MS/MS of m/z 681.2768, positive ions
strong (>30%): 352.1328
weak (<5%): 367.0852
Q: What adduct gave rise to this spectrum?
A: [2M+Na]+
Q: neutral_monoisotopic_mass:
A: 329.1427
Q: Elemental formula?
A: C19H20FNO3
Q: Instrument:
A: Bruker timsTOF Pro 2
Q: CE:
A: 20 eV
Q: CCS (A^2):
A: 255.2
